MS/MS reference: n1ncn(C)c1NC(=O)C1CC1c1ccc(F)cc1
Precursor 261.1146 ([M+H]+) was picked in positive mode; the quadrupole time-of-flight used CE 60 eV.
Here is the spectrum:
Short, 0-5% at m/z 98.0158, 144.0375 [C10H5F+], 153.0450.
Medium, 5-30% at m/z 75.0237, 83.0297, 89.0392, 99.0234 [C8H3+], 135.0607 [C9H8F+], 162.0477, 173.0515.
Tall, 30-100% at m/z 99.0673 [C3H7N4+], 109.0454 [C7H6F+], 115.0547 [C9H7+], 125.0391 [C10H5+], 133.0452 [C9H6F+], 145.0453 [C10H6F+].
CCS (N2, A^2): 166.2
